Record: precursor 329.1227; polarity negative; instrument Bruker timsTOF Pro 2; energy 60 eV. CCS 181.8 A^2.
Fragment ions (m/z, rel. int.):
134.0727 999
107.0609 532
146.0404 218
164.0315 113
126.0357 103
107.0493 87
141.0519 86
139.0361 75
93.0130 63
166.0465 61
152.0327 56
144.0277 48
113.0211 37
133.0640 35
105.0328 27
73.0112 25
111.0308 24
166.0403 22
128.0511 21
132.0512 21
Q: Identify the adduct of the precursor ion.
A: [M-H]-
Q: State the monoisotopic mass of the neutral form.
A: 330.1292
Q: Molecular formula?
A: C17H16F2N4O
Q: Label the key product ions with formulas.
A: 146.0404 C9H5FN-, 134.0727 C7H8N3-, 107.0609 C6H7N2-
Q: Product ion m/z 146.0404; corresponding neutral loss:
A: C8H10FN3O
Q: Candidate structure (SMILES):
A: O=C(Nc1cnc(C2CC2)nc1)N1CCc2c(F)cc(F)cc2C1
Q: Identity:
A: N-(2-cyclopropylpyrimidin-5-yl)-5,7-difluoro-1,2,3,4-tetrahydroisoquinoline-2-carboxamide
